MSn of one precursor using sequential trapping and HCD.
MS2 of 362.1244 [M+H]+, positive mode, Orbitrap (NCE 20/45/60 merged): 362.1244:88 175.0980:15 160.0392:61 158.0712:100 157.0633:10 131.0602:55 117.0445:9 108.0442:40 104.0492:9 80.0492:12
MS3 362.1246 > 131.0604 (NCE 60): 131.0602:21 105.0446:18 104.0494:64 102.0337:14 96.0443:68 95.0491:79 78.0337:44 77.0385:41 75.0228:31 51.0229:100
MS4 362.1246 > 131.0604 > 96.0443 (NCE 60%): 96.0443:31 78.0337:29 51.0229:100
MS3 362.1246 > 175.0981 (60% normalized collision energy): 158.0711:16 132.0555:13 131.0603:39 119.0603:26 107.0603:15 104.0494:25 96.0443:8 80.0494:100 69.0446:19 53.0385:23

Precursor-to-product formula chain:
C19H16N5O3+ -(C11H9N3O3)-> C8H7N2+
C19H16N5O3+ -(C10H5NO3)-> C9H11N4+
Best-fit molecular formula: C19H15N5O3. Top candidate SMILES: O=C(CN1C(=O)c2ccccc2C1=O)NCc1cccnc1-n1ccnc1.
